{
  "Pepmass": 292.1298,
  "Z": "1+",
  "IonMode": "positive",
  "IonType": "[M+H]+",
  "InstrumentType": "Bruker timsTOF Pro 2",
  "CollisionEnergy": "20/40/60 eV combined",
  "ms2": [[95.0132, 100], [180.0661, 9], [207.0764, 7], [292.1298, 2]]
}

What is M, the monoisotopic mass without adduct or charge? 291.1219. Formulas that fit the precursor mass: C14H23ClFNS (+0.5 ppm), C14H17N3O4 (+2.1 ppm), C11H21ClF3NO2 (+4.2 ppm), C8H19F2N3O6 (-5.7 ppm); 24 CHNOPSFCl formulas within 10 ppm. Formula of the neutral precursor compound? C14H17N3O4. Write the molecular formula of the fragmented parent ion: C14H18N3O4+. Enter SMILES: CC(C)c1nnc(C2COCCN2C(=O)c2ccoc2)o1.
